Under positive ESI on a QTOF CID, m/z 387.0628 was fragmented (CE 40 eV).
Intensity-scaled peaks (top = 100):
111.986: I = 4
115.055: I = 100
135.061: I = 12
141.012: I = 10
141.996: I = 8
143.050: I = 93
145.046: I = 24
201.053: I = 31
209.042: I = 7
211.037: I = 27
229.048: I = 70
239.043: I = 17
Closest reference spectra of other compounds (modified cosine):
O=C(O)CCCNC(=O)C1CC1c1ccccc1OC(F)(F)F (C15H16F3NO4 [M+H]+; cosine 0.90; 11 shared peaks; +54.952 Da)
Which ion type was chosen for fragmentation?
[M+H]+
Calc. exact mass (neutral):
386.0548
Candidate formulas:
C16H13F3N2O4S (+1.8 ppm), C12H12FN6O6P (+4.0 ppm), C18H14ClF3O4 (+5.8 ppm), C10H18F3O10P (-8.9 ppm); 224 CHNOPSFCl formulas within 10 ppm
MolecularFormula:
C16H13F3N2O4S
Any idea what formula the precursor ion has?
C16H14F3N2O4S+
Equivalents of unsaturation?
10
Candidate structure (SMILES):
O=C(O)c1csc(CNC(=O)C2CC2c2ccccc2OC(F)(F)F)n1
